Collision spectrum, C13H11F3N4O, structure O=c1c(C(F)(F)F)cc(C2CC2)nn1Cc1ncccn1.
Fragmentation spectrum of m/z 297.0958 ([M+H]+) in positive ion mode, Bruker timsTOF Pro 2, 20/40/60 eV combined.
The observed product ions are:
| Mass | Abundance | Ion |
| :-: | :-: | :-: |
| 297.0976 | 100 | C13H12F3N4O+ |
| 108.0567 | 13 |  |
| 190.0484 | 8 |  |
| 142.0474 | 7 |  |
| 122.0413 | 7 |  |
| 150.0361 | 7 |  |
| 127.0363 | 6 |  |
| 277.0901 | 5 | C13H11F2N4O+ |
| 81.0460 | 4 |  |
| 123.0483 | 4 |  |
| 95.0301 | 4 |  |
| 170.0423 | 4 | C8H6F2NO+ |
| 115.0362 | 3 |  |
| 102.0347 | 2 |  |
| 162.0510 | 2 |  |
